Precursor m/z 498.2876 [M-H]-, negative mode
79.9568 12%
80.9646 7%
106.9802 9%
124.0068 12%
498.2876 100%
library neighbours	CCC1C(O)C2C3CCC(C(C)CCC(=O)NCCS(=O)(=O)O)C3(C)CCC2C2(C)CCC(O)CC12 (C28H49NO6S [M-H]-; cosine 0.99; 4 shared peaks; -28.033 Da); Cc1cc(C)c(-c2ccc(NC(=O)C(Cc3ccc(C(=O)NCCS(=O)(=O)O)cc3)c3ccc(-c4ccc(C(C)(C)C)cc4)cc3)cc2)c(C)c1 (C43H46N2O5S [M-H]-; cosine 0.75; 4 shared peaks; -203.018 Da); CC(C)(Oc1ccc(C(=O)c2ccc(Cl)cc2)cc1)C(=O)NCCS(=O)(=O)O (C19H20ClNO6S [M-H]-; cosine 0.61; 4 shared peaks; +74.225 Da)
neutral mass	499.2968
candidate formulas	C23H43F2NO8 (-1.6 ppm), C21H46ClN5O4S (-2.1 ppm), C19H40ClF2N9O2 (-2.6 ppm), C26H45NO6S (-3.8 ppm); 50 CHNOPSFCl formulas within 5 ppm
formula	C26H45NO6S
class	Lipids and lipid-like molecules > Steroids and steroid derivatives > Bile acids, alcohols and derivatives
np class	Terpenoids / Steroids / Cholane steroids
groups	amide, alcohol, sulfonic acid, steroid-type tetracycle
smiles	CC(CCC(=O)NCCS(=O)(=O)O)C1CCC2C3CCC4CC(O)CCC4(C)C3CC(O)C12C
name	Taurodeoxycholic acid
reported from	Homo sapiens
instrument	Orbitrap ID-X
collision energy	NCE 60%
